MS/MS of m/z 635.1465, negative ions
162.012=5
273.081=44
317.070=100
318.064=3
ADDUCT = [2M-H]-
FORMULA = C16H15ClN2O3
FRAGMENTS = 317.070 C16H14ClN2O3-, 162.012 C9H5ClN-
RDBE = 10
SMILES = O=C(O)C1CCCN(C(=O)c2ccc3ccc(Cl)cc3n2)C1
NAME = 1-(7-chloroquinoline-2-carbonyl)piperidine-3-carboxylic acid
INSTRUMENT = Bruker timsTOF Pro 2
COLLISION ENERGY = 40 eV
CCS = 238.0
